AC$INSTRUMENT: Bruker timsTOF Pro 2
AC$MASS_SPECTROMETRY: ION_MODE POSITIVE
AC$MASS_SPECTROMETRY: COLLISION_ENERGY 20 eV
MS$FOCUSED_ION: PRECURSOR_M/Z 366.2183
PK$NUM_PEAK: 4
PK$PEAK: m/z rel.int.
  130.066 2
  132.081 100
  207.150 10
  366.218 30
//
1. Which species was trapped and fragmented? [M+H]+
2. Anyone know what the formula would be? C22H27N3O2
3. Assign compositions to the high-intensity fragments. 207.150 C12H19N2O+; 132.081 C9H10N+
4. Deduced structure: Cc1ccc(NC(=O)C2Cc3ccccc3CN2)cc1NC(=O)C(C)(C)C
